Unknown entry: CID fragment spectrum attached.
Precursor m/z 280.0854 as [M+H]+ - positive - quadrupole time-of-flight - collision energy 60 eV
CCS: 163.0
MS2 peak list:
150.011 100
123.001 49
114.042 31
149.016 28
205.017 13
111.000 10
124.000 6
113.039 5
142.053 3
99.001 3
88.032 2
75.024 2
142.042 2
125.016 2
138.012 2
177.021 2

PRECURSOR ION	C13H15ClN3O2+
FRAGMENTS	205.017 C10H6ClN2O+, 142.053 C9H6N2+, 111.000 C6H4Cl+
FORMULA	C13H14ClN3O2
SMILES	CN(CCO)C(=O)c1cc(-c2ccccc2Cl)[nH]n1
